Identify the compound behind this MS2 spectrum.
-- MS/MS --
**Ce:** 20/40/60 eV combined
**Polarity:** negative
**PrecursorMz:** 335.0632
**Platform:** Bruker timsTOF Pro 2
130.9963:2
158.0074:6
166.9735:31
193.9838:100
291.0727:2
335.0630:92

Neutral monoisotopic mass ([M-H]-): 335.0632 + 1.0073 = 336.0705 Da
Accurate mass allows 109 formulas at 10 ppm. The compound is C16H17ClN2O2S (+1.6 ppm, 9 rings plus double bonds).
Diagnostic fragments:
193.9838 C9H5ClNS-, loss of C7H11NO2
158.0074 C9H4NS-, loss of C7H12ClNO2
Fragmentation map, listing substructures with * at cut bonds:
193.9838 *c1nc(-c2cccc(Cl)c2)cs1
158.0074 *c1cccc(-c2csc(*)n2)c1
The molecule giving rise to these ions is O=C(O)C1CCCN(Cc2nc(-c3cccc(Cl)c3)cs2)C1 (C16H17ClN2O2S).
